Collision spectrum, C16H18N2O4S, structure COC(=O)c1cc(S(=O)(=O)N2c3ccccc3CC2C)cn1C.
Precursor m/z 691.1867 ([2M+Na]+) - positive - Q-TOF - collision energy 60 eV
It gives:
│ Ion m/z │ intensity │
│ 118.0660 │ 27 │
│ 118.0757 │ 6 │
│ 133.0882 │ 100 │
│ 135.0917 │ 3 │
│ 226.0143 │ 4 │
